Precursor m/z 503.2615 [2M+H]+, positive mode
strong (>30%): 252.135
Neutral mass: 251.1270. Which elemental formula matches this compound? C12H17N3O3. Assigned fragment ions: 252.135 C12H18N3O3+. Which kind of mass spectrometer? Bruker timsTOF Pro 2. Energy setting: 20 eV. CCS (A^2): 215.4.
